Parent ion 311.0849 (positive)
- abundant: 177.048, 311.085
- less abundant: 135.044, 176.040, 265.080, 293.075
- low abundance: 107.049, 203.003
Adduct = [M+H]+
Formula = C17H14N2O2S
Fragments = 293.075 C17H13N2OS+, 177.048 C9H9N2S+, 135.044 C8H7O2+
Neutral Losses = H2O (water) to 293.075
Smiles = Cc1nnc(SC(C(=O)O)c2ccccc2)c2ccccc12
Instrument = Orbitrap ID-X
Collision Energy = NCE 20
